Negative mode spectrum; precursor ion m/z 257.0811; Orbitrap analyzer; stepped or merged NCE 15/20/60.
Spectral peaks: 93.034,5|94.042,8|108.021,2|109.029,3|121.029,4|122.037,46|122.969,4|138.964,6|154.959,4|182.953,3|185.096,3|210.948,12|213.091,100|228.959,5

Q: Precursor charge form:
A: [M-H]-
Q: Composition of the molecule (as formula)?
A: C15H14O4
Q: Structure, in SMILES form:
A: O=C(O)Cc1ccc(OCc2ccccc2)c(O)c1
